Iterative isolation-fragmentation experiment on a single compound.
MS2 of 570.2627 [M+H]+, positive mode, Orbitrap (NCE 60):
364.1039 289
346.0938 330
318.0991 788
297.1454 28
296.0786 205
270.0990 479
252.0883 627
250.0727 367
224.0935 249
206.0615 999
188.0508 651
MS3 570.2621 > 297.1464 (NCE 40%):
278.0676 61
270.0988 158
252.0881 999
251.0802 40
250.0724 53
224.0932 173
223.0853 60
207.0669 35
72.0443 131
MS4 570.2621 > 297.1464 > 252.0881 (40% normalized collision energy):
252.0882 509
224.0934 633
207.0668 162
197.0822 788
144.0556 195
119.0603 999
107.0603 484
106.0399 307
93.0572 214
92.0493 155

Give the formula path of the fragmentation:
C31H33FN7O3+ -(C16H16FNO2)-> C15H17N6O+ -(C2H7N)-> C13H10N5O+
FORMULA	C31H32FN7O3
SMILES	n1cc2cc(C(=O)N(C)C)n(C3CCCC3)c2nc1Nc1ccc(NC(=O)C2(C(=O)Nc3ccc(F)cc3)CC2)cc1
NAME	CDK9-IN-8
